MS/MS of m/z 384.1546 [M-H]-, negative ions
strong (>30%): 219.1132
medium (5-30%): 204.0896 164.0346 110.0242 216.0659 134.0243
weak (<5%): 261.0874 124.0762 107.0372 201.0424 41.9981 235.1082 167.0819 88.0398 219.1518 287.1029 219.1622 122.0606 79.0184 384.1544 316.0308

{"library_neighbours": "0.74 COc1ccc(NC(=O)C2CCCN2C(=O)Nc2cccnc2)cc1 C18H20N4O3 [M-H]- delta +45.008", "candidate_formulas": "C19H26F2NO3P (+0.1 ppm), C9H24F4N7O3P (+1.1 ppm), C14H24N7O4P (-2.2 ppm), C20H23N3O5 (-4.9 ppm); 44 CHNOPSFCl formulas within 5 ppm", "formula": "C20H23N3O5", "smiles": "COc1ccc(NC(=O)C2CCCN2C(=O)C(C)NC(=O)c2ccco2)cc1", "instrument": "Orbitrap ID-X", "collision_energy": "NCE 30"}
